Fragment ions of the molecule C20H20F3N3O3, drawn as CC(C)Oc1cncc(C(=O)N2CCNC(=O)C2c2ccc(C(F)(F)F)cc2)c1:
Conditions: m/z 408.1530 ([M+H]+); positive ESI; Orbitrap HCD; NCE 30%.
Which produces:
High [over 30%]:
366.1057 [C17H15F3N3O3+], 346.0991, 165.0655 [C8H9N2O2+]
